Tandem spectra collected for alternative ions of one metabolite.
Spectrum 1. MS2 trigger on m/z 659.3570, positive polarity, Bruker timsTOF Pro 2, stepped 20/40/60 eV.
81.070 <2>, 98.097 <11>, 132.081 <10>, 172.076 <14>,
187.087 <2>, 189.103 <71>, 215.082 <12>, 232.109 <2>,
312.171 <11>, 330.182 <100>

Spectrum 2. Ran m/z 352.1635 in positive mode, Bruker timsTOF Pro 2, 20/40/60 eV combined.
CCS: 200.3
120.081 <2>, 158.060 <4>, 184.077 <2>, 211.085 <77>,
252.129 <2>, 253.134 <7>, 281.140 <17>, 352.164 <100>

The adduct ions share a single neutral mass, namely 329.1749 from 659.3570 as [2M+H]+; 329.1743 from 352.1635 as [M+Na]+.
formula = C18H23N3O3
fragments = from the [2M+H]+ precursor, 330.182 C18H24N3O3+, 215.082 C12H11N2O2+, 189.103 C11H13N2O+, 172.076 C11H10NO+, 98.097 C6H12N+
smiles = Cc1ccc(-c2cc(CNC(=O)NC3CCC(O)CC3)on2)cc1
